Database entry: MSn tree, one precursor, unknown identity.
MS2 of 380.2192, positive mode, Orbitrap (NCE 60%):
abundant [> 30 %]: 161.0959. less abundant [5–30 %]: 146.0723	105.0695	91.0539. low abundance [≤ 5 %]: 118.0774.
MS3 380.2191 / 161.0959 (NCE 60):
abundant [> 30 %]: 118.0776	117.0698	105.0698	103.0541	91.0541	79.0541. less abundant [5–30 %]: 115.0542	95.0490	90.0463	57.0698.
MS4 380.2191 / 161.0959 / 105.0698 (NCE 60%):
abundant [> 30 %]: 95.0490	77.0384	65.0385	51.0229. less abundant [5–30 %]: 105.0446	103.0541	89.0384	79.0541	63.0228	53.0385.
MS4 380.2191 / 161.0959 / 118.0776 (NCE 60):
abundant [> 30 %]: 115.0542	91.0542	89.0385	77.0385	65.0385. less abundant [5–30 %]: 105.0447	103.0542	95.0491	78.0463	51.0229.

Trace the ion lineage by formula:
C20H26N7O+, minus C9H13N7 gives C11H13O+, minus C3H4O gives C8H9+
C20H26N7O+, minus C9H13N7 gives C11H13O+, minus C2H3O gives C9H10+
Precursor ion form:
[M+H]+
Composition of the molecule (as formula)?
C20H25N7O
Which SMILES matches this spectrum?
Cn1nnc2c(N3CCN(C(=O)c4ccc(C(C)(C)C)cc4)CC3)ncnc21
